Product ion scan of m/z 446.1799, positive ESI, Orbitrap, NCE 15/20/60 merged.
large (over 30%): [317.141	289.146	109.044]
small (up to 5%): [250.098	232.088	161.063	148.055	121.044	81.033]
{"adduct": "[M+H]+", "formula": "C22H22F3N5O2", "diagnostic_ions": "109.044 = fluorobenzyl", "smiles": "CCc1c(C(=O)N(CC)CC(=O)Nc2c(F)cccc2F)nnn1Cc1ccc(F)cc1"}
